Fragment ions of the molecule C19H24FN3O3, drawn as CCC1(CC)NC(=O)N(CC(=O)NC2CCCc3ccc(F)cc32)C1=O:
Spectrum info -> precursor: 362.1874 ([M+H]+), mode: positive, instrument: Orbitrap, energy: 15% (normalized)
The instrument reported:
214.1188 (100%)(C9H16N3O3+)  197.0921 (24%)(C9H13N2O3+)  187.1079 (5%)  169.0973 (9%)(C8H13N2O2+)  149.0762 (43%)(C10H10F+)
